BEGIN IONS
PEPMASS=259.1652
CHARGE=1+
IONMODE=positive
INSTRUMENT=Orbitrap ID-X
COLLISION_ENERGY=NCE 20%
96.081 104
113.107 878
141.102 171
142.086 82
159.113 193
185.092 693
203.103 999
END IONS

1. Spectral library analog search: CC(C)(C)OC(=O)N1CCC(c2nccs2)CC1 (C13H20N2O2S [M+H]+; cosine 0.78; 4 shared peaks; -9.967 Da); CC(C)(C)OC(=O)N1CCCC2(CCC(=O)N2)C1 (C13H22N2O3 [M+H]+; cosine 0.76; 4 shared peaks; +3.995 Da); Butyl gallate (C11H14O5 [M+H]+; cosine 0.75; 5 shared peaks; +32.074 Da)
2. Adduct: [M+H]+
3. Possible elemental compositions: C12H22N2O4 (-0.1 ppm)
4. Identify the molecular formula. C12H22N2O4
5. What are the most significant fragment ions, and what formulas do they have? 203.103 C8H15N2O4+, 185.092 C8H13N2O3+, 113.107 C6H13N2+
6. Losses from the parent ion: C4H8 (butene) to 203.103
7. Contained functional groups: carboxylic acid; primary amine; carbamate; piperidine
8. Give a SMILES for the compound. CC(C)(C)OC(=O)N1CCC(C(N)C(=O)O)CC1
